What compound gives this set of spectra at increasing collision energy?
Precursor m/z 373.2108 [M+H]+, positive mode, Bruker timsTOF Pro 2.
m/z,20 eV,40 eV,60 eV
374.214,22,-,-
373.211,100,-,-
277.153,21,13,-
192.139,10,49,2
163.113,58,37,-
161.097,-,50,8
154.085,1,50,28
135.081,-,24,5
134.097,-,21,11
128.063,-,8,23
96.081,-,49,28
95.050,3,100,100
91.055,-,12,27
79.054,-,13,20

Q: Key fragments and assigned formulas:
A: 277.153 C13H20F3N2O+; 154.085 C6H11F3N+; 96.081 C6H10N+; 79.054 C6H7+
Q: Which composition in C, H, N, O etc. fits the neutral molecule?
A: C19H27F3N2O2
Q: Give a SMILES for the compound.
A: Cc1ccc(C2CCCCCN2CC(=O)N2CCCC(C(F)(F)F)C2)o1
